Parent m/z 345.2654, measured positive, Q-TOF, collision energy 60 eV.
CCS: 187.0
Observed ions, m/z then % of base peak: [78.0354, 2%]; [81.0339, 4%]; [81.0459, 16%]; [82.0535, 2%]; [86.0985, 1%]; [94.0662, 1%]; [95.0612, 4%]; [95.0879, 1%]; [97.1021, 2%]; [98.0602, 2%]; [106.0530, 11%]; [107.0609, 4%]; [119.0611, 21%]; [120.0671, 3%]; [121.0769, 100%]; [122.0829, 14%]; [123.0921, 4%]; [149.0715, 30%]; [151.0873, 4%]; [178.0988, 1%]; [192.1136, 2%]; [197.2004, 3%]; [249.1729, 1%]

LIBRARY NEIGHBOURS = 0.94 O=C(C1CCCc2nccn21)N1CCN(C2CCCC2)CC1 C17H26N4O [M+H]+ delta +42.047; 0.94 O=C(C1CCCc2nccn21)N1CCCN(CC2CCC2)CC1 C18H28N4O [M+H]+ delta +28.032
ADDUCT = [M+H]+
CANDIDATE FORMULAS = C20H32N4O (+1.5 ppm), C10H30F2N10O (+2.6 ppm), C20H40S2 (+2.8 ppm), C18H37N2O2P (-3.3 ppm), C19H37ClN2O (-3.8 ppm); 11 CHNOPSFCl formulas within 10 ppm
FORMULA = C20H32N4O
FRAGMENTS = 149.0715 C8H9N2O+; 121.0769 C7H9N2+; 119.0611 C7H7N2+
SMILES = O=C(C1CCCc2nccn21)N1CCCN(CC2CCCCC2)CC1
NAME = 1-(cyclohexylmethyl)-4-{5H,6H,7H,8H-imidazo[1,2-a]pyridine-5-carbonyl}-1,4-diazepane
